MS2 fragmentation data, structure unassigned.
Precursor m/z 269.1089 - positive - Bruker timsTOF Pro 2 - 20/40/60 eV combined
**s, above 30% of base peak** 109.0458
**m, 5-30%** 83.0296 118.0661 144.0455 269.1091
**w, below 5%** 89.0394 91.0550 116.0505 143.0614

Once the [M+H]+ adduct is accounted for, M = 269.1089 - 1.0073 = 268.1016 Da.
Candidates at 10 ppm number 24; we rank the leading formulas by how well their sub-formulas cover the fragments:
C16H13FN2O +1.6 ppm, 100%
C13H14F2N2O2 -2.7 ppm, 100%
C6H11F3N8O +3.1 ppm, 100%
C6H14F2N8S -5.2 ppm, 100%
C9H10F2N8 +7.4 ppm, 100%
Equally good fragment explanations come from C16H13FN2O and C9H10F2N8. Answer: C16H13FN2O, with +1.6 ppm error and RDBE 11.
The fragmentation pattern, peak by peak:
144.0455 C9H6NO+, loss of C7H8FN
109.0458 C7H6F+, loss of C9H8N2O; fluorobenzyl
Assign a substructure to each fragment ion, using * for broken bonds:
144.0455 *C(=O)c1ccc2cc[nH]c2c1
109.0458 *Cc1ccc(F)cc1
The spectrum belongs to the C16H13FN2O compound c1cc(CNC(=O)c2ccc3cc[nH]c3c2)ccc1F.
